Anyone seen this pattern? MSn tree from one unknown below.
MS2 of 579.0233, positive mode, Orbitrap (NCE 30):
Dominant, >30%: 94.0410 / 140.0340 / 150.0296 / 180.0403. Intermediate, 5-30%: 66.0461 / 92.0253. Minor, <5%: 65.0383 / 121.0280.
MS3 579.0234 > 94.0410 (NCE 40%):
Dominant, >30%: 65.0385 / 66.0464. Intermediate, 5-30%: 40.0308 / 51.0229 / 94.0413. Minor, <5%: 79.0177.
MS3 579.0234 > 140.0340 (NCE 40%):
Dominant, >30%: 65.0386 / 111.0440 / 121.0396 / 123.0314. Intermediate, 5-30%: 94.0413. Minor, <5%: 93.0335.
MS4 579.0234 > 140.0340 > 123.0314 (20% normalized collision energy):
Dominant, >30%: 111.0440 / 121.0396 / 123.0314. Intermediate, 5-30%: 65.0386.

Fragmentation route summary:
C20H15N6O11S2+ -(C14H9N5O8S2)-> C6H6NO3+ -(HO)-> C6H5NO2+
Adduct	[M]+
Formula	C20H15N6O11S2+
Smiles	c1(-c2ccc(S(=O)(=O)O)cc2S(=O)(=O)O)nn(-c2ccc([N+](=O)[O-])cc2)[n+](-c2ccc([N+](=O)[O-])cc2OC)n1
Name	WST-8
